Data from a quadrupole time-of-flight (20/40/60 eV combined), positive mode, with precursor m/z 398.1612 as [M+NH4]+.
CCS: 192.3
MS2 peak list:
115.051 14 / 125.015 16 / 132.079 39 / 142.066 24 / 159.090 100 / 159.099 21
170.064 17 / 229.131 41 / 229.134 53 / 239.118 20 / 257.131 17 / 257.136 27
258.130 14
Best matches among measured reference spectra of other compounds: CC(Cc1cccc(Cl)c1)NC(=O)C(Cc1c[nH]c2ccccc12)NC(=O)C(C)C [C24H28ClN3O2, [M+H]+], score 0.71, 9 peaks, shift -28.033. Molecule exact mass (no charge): 380.1285. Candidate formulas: C20H17FN4O3 (-2.9 ppm), C14H23Cl2FN6O (-5.4 ppm), C15H29Cl2F2O2P (+6.2 ppm), C19H12N10 (+7.2 ppm); 135 CHNOPSFCl formulas within 10 ppm. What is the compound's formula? C20H17FN4O3. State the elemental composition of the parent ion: C20H21FN5O3+. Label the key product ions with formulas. 159.090 C10H11N2+. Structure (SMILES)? Cc1cc(F)ccc1-n1ccc(C(=O)Nc2ccc3c(c2)NC(=O)C(C)O3)n1. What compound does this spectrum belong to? 1-(4-fluoro-2-methylphenyl)-N-(2-methyl-3-oxo-3,4-dihydro-2H-1,4-benzoxazin-6-yl)-1H-pyrazole-3-carboxamide.
